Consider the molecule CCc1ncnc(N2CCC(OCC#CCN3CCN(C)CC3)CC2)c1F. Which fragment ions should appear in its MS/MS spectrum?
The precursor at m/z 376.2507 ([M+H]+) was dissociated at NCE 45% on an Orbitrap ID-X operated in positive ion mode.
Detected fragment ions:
s > 30 %: 70.065 [C4H8N+] 113.107 [C6H13N2+] 154.077 [C7H9FN3+] 208.125 [C11H15FN3+]
m 5–30 %: 58.065 [C3H8N+] 97.076 [C5H9N2+] 98.084 [C5H10N2+] 108.081 [C7H10N+] 180.093 [C9H11FN3+] 224.120 [C11H15FN3O+] 278.167 [C15H21FN3O+] 376.250 [C20H31FN5O+]
